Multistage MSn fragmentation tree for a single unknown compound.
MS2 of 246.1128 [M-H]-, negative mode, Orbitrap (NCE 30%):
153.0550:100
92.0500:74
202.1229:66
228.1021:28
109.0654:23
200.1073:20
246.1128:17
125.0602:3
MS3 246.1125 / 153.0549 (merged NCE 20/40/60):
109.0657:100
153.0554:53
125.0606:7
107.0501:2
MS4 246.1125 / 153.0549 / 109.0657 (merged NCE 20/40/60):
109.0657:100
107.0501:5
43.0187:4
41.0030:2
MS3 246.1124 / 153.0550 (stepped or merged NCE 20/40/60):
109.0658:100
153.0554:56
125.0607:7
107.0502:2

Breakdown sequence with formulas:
C14H16NO3-, minus C6H7N gives C8H9O3-, minus CO2 gives C7H9O-
- what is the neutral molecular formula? C14H17NO3
- Structural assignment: O=C(O)C1CCCCC1C(=O)Nc1ccccc1
